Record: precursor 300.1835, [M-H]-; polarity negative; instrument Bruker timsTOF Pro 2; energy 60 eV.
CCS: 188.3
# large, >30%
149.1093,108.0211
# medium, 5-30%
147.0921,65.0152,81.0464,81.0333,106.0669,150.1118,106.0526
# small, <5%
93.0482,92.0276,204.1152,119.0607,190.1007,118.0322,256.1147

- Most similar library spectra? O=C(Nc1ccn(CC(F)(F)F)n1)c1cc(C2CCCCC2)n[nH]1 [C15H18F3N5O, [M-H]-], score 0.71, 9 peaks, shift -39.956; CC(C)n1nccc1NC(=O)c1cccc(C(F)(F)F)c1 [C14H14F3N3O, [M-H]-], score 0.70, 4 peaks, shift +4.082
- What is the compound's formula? C16H23N5O
- Peak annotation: 149.1093 C9H13N2-; 147.0921 C9H11N2-; 108.0211 C4H2N3O-
- Can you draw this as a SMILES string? CC(C)n1cc(NC(=O)c2cc(C3CCCCC3)[nH]n2)cn1
